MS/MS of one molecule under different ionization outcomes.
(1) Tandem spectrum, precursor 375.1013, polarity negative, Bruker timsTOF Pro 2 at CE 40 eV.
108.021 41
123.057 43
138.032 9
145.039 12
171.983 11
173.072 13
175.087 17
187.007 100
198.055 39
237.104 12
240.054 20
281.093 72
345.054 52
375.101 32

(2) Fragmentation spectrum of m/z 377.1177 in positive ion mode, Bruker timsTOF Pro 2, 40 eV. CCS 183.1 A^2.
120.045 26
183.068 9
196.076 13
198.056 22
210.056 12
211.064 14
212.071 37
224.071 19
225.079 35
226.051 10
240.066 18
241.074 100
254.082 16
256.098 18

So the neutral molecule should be 376.1086 from 375.1013 as [M-H]-, 376.1104 from 377.1177 as [M+H]+.
1. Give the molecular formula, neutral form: C18H20N2O5S
2. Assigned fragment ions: from the [M+H]+ precursor, 120.045 C7H6NO+
3. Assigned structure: C=CCNC(=O)c1ccccc1NS(=O)(=O)c1cc(OC)ccc1OC
